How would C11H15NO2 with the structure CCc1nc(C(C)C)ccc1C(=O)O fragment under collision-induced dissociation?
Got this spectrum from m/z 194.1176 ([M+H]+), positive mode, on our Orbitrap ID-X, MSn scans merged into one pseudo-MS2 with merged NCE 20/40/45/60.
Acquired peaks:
mz = [65.0385,66.0463,77.0385,91.0541,93.0572,104.0494,118.0651,119.0729,120.0807,132.0807,134.0963,135.1041,160.0756,178.0862,179.0940,194.1174]
I = [0.12,0.14,0.10,0.10,0.39,0.12,0.23,1.00,0.09,0.14,0.89,0.29,0.52,0.45,0.22,0.16]
